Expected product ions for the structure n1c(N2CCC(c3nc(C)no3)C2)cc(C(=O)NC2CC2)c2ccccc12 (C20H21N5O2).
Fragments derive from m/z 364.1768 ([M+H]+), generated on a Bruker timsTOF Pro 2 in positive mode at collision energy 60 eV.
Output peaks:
128.051 53 C9H6N+
129.062 30
166.066 24 C12H8N+
167.070 53
168.077 99
181.077 49 C12H9N2+
193.078 26 C13H9N2+
194.084 34 C13H10N2+
195.092 94 C13H11N2+
223.087 100 C14H11N2O+
Collision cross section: 194.7
